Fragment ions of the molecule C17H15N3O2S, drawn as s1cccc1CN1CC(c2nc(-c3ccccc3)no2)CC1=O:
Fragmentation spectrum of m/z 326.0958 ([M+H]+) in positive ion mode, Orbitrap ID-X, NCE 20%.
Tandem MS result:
dominant, >30%: 97.0102 [C5H5S+], 242.0921 [C13H12N3O2+]. intermediate, 5-30%: 96.0440 [C5H6NO+], 124.0389, 213.0656 [C12H9N2O2+]. minor, <5%: 119.0599 [C7H7N2+], 185.0706 [C11H9N2O+], 199.0862 [C12H11N2O+].
